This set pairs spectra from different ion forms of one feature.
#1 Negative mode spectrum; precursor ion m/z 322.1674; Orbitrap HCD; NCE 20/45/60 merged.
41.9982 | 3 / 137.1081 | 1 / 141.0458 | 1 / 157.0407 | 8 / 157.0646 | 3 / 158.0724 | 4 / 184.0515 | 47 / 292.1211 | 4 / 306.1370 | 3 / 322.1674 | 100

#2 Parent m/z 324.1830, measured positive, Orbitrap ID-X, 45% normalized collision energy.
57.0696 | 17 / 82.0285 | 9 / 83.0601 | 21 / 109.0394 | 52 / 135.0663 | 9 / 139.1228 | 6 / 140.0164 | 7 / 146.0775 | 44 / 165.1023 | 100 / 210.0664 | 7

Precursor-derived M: 323.1747 from 322.1674 as [M-H]-, 323.1757 from 324.1830 as [M+H]+.
Question: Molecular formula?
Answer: C18H21N5O
Question: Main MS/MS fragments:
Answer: from the [M-H]- precursor, 292.1211 C16H14N5O-, 184.0515 C10H6N3O-, 158.0724 C9H8N3-, 157.0646 C9H7N3-
Question: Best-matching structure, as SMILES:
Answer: n1c(C(C)(C)C)c(C(=O)Nc2cccc(-c3cn[nH]c3)c2)cn1C
